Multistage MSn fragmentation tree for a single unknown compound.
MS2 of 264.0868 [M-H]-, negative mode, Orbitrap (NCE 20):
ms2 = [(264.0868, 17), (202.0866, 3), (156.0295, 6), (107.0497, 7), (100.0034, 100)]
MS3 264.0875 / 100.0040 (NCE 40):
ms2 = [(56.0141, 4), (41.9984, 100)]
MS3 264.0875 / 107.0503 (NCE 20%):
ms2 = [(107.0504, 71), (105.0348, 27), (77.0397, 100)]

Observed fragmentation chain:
C13H14NO5-, minus C10H12O2 gives C3H2NO3-
C13H14NO5-, minus C6H7NO4 gives C7H7O-
Determine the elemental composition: C13H15NO5. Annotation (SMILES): O=C(O)C1C(O)CCN1C(=O)OCc1ccccc1.
